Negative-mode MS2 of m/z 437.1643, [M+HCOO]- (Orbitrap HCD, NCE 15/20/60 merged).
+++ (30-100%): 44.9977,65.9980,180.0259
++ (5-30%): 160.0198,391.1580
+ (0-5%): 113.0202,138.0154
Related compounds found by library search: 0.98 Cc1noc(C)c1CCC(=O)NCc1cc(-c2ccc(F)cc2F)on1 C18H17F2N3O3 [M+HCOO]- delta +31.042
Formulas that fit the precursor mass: C19H22F2N4O3 (+0.3 ppm), C21H28O5S (+0.9 ppm), C14H25F5N4OS (-2.1 ppm); 57 CHNOPSFCl formulas within 5 ppm
Provide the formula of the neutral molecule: C19H22F2N4O3
Total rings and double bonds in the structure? 10
Which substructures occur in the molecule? amide, urea, benzene ring, piperazine, aryl fluoride
Give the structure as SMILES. CC(C)C(=O)N1CCN(C(=O)NCc2cc(-c3ccc(F)cc3F)on2)CC1
